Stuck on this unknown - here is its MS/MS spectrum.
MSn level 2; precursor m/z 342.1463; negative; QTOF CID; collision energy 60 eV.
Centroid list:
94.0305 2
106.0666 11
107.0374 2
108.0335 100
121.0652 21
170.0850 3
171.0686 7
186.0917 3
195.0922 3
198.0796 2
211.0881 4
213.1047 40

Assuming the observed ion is [M-H]-, M is 342.1463 + 1.0073 = 343.1536 Da.
Of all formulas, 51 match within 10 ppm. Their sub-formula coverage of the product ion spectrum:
C18H21N3O4 +1.1 ppm, 100%
C16H26NO5P -3.7 ppm, 100%
C12H22N7O3P +4.1 ppm, 100%
C11H18FN9O3 +5.6 ppm, 100%
C16H18FN7O -6.1 ppm, 100%
Coverage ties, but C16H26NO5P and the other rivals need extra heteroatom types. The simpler C18H21N3O4 is right (+1.1 ppm; RDBE 10).
Annotated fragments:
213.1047 C13H13N2O-, loss of C5H7NO3
211.0881 C13H11N2O-, loss of C5H9NO3
195.0922 C13H11N2-, loss of C5H9NO4
186.0917 C12H12NO-, loss of C6H8N2O3
121.0652 C8H9O-, loss of C10H11N3O3
108.0335 C5H4N2O-, loss of C13H16NO3
These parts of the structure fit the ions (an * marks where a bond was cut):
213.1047 *Nc1cccnc1Oc1cccc(C)c1C
211.0881 *Nc1cccnc1Oc1cccc(C)c1C
121.0652 *Oc1cccc(C)c1C
108.0335 *Nc1cccnc1O*
Assigned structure C(CNC(=O)OC)C(=O)Nc1cccnc1Oc1cccc(C)c1C; molecular formula C18H21N3O4.
